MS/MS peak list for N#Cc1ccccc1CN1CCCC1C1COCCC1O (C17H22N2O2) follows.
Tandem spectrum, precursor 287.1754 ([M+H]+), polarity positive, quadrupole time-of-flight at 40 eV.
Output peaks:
Dominant [>30%] | 116.0497 185.1079
Intermediate [5-30%] | 133.0766 145.0766 239.1547
Minor [<5%] | 79.0548 81.0704 89.0389 91.0548 171.0927 269.1653 287.1759
CCS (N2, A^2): 161.8
